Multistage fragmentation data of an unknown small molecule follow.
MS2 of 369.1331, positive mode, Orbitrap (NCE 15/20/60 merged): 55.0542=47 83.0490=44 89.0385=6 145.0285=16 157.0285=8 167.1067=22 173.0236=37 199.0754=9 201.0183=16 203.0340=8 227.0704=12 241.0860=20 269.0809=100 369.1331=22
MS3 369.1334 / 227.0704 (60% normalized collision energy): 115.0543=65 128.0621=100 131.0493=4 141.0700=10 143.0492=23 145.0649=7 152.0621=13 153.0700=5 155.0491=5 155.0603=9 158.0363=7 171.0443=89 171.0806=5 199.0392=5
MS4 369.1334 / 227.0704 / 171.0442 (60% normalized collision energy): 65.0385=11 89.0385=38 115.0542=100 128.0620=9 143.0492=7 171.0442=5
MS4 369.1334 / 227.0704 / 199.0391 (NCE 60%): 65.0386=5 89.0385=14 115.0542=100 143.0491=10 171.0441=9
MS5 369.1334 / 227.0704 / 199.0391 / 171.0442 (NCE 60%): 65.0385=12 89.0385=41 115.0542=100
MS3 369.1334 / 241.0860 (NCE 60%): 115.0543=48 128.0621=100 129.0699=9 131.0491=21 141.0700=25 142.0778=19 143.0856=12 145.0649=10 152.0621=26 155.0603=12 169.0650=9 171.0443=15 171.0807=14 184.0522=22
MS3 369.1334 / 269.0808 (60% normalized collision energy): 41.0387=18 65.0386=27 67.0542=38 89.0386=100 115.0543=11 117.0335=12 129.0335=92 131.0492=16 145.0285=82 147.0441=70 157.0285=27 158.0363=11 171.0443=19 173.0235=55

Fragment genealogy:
C21H21O6+, minus C7H10O3 gives C14H11O3+, minus C3H4O gives C11H7O2+
C21H21O6+, minus C7H10O3 gives C14H11O3+, minus C2H4 gives C12H7O3+, minus CO gives C11H7O2+
C21H21O6+, minus C6H8O3 gives C15H13O3+
C21H21O6+, minus C5H8O2 gives C16H13O4+
adduct: [M+H-H2O]+
formula: C21H22O7
class: Furanocoumarins
smiles: CC=C(C)C(=O)OC(C)(C)C(O)COc1c2occc2cc2ccc(=O)oc12
